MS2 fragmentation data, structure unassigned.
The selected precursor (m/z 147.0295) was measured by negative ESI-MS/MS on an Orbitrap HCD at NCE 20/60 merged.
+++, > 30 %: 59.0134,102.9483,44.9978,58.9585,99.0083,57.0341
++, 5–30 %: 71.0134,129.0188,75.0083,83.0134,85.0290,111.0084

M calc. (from [M-H]-): 147.0295 + 1.0073 = 148.0368 Da
Which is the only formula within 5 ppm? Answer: C5H8O5 (-2.7 ppm, RDBE 2).
Observed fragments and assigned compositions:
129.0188 C5H5O4-, loss of water (H2O)
99.0083 C4H3O3-, loss of CH4O2
75.0083 C2H3O3-, loss of C3H4O2
71.0134 C3H3O2-, loss of C2H4O3
59.0134 C2H3O2-, loss of C3H4O3; acetate or sugar cross-ring ion
57.0341 C3H5O-, loss of C2H2O4
44.9978 CHO2-, loss of C4H6O3
These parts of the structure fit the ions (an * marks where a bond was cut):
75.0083 *OC(=O)C(*)O
These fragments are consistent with D-Ribono-1,4-lactone, C5H8O5 (O=C1OC(CO)C(O)C1O).
The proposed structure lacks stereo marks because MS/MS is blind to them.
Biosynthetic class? Carbohydrates; Saccharides
